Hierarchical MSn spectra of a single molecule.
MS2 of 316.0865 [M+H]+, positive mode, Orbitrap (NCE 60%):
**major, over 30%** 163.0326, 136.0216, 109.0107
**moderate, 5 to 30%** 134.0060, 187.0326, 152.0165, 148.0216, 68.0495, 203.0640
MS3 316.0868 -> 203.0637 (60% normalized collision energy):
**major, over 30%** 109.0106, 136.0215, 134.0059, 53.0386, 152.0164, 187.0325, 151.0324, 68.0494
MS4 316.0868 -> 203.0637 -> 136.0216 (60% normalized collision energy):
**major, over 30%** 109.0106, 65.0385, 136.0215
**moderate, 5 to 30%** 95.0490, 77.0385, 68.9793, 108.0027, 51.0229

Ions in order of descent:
C14H14N5O2S+ -(C3H3N3O2)-> C11H11N2S+ -(C4H5N)-> C7H6NS+
Question: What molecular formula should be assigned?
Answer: C14H13N5O2S
Question: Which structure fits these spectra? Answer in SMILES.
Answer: O=C(O)c1cn(C2CCN(c3nc4ccccc4s3)C2)nn1
